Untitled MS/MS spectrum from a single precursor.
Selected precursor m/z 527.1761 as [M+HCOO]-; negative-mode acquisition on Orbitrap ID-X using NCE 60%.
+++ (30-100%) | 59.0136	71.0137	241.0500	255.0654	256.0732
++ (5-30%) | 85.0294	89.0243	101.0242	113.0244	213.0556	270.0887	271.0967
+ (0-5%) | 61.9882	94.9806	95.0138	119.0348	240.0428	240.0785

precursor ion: C24H31O13-
fragments: 256.0732 C15H12O4-, 255.0654 C15H11O4-, 89.0243 C3H5O3-, 71.0137 C3H3O2-, 59.0136 C2H3O2-
formula: C23H30O11
rdbe: 9
groups: phenol, alcohol, methoxy, glycoside, benzene ring
smiles: COc1cc(C(CO)C(OC2OC(CO)C(O)C(O)C2O)c2ccc(O)c(OC)c2)ccc1O
